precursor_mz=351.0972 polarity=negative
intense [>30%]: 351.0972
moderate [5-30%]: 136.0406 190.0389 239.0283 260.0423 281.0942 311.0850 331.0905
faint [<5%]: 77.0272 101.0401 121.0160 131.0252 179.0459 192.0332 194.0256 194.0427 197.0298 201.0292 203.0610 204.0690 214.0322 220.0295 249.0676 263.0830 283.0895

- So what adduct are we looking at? [M-H]-
- Assigned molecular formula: C17H15F3N2O3
- Fragment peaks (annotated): 331.0905 C17H13F2N2O3-; 311.0850 C17H12FN2O3-; 260.0423 C10H7F3N2O3-; 239.0283 C10H5F2N2O3-; 136.0406 C7H6NO2-
- Annotated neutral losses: FH (hydrogen fluoride) to 331.0905
- Functional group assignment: ester, amide, methoxy, benzene ring, pyridine, trifluoromethyl
- Predicted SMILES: COC(=O)c1cc(C(=O)NC(Cc2ccccc2)C(F)(F)F)ccn1
- Instrument: Bruker timsTOF Pro 2
- CE: stepped 20/40/60 eV
- CCS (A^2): 180.6
